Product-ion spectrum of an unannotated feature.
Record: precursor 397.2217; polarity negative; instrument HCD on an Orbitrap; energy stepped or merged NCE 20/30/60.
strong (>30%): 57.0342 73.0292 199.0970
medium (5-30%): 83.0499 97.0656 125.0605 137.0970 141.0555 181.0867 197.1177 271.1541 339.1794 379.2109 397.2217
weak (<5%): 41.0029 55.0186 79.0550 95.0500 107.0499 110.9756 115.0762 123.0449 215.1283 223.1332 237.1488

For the [M-H]- case the neutral comes to 397.2217 + 1.0073 = 398.2290 Da.
5 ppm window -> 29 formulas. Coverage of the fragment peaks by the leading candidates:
C14H31FN6O6 +0.2 ppm, 91%
C15H35N4O6P -1.1 ppm, 91%
C17H30N6O5 +3.0 ppm, 97%
C15H32F2N6O2S +3.6 ppm, 97%
C21H34O7 -3.7 ppm, 100%
Fragment-based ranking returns C21H34O7; error = -3.7 ppm, RDBE = 5.
Product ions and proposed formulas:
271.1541 C14H23O5-, loss of C7H10O2
199.0970 C10H15O4-, loss of C11H18O3
197.1177 C11H17O3-, loss of C10H16O4
181.0867 C10H13O3-, loss of C11H20O4
141.0555 C7H9O3-, loss of C14H24O4
73.0292 C3H5O2-, loss of C18H28O5
57.0342 C3H5O-, loss of C18H28O6
Portions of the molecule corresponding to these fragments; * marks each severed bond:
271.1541 *C(C)C(=O)OC(CC)CC1CCC(C(C)C(=O)O)O1
199.0970 *OC(=O)C(C)C1CCC(CC(C)=O)O1
197.1177 *C(CC)CC1CCC(C(C)C(=O)O)O1
181.0867 *C(=O)C(C)C1CCC(CC(C)=O)O1
Identified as CCC(CC1CCC(C(C)C(=O)O)O1)OC(=O)C(C)C1CCC(CC(C)=O)O1 (molecular formula C21H34O7).
